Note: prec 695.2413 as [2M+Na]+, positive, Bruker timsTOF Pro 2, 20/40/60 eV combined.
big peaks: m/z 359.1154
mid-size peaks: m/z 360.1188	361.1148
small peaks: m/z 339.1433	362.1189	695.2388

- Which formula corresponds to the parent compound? C15H20N4O3S
